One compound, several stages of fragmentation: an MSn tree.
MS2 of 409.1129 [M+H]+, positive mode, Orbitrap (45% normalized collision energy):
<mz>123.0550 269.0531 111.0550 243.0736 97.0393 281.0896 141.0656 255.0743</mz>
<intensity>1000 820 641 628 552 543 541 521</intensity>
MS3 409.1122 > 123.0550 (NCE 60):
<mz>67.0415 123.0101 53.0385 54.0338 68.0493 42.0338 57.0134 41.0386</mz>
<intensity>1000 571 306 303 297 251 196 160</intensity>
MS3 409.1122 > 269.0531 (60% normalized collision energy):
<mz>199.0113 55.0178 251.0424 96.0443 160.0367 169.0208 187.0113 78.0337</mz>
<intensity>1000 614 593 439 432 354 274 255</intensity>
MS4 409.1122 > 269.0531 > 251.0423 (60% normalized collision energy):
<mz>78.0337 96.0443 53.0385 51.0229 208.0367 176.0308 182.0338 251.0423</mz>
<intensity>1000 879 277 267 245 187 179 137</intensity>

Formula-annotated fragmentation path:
C18H16F3N4O4+ -(C12H9F3N2O3)-> C6H7N2O+
C18H16F3N4O4+ -(C6H8N2O2)-> C12H8F3N2O2+ -(H2O)-> C12H6F3N2O+
Question: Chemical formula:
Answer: C18H15F3N4O4
Question: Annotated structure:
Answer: O=C1C=CN(c2c(F)cc(N3CC(CNc4ccon4)OC3=O)c(F)c2F)CC1
Question: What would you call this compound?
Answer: Contezolid
